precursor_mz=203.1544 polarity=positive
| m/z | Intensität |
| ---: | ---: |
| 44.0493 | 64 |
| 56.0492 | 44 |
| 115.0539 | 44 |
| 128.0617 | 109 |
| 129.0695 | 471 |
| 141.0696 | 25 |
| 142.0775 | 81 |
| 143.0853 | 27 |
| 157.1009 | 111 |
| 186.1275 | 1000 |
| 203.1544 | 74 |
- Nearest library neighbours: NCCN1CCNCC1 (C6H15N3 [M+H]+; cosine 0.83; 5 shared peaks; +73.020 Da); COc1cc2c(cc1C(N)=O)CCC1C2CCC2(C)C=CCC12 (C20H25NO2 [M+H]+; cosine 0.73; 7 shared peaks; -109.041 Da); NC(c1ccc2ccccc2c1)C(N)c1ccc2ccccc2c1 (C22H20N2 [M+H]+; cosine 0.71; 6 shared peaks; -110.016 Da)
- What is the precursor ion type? [M+H]+
- How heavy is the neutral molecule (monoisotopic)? 202.1470
- Deduce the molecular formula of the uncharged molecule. C13H18N2
- Precursor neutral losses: H3N (ammonia) to 186.1275
- SMILES: NC1c2ccccc2CC12CCNCC2
- Instrument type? Orbitrap ID-X
- Energy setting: merged NCE 15/20/60
